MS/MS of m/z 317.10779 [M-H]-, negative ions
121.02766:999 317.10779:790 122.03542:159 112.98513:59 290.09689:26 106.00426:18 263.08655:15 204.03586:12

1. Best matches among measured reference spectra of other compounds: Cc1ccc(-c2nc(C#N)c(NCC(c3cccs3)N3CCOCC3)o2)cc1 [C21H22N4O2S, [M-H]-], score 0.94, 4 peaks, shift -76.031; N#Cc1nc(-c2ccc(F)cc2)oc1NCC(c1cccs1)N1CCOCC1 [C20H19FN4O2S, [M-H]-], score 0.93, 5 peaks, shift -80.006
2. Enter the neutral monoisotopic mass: 318.1150
3. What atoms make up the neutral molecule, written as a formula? C15H18N4O2S
4. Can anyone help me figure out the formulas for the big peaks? 122.03542 C5H4N3O-, 121.02766 C5H3N3O-
5. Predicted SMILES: Cc1nc(C#N)c(NCC(c2cccs2)N2CCOCC2)o1
6. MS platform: Orbitrap ID-X
7. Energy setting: NCE 20%
